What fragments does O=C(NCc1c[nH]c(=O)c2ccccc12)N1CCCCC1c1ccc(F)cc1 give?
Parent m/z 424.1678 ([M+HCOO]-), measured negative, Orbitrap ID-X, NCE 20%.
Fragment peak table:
strong (>30%): 221.109 378.162
medium (5-30%): 41.998
weak (<5%): 44.998
